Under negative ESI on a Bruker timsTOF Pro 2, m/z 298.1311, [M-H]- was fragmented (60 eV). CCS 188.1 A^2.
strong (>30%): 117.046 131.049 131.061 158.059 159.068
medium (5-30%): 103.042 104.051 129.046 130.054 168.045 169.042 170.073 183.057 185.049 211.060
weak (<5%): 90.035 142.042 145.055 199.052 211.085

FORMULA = C15H17N5O2
SMILES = CCN1CC(C(=O)Nc2ccc(-c3nnc[nH]3)cc2)CC1=O
NAME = 1-ethyl-5-oxo-N-[4-(4H-1,2,4-triazol-3-yl)phenyl]pyrrolidine-3-carboxamide
